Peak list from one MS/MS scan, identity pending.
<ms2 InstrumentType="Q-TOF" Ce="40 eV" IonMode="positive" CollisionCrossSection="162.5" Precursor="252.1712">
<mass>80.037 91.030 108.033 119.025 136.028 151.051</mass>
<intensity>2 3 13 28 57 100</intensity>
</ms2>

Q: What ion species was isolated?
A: [M+H]+
Q: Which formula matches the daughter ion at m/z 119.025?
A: C6H3N2O+
Q: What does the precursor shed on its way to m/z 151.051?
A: C6H15N
Q: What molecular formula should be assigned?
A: C13H21N3O2
Q: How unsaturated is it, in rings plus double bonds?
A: 5
Q: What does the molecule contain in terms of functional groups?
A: methoxy; urea; pyridine
Q: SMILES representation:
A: CCC(CC)N(C)C(=O)Nc1ccc(OC)nc1
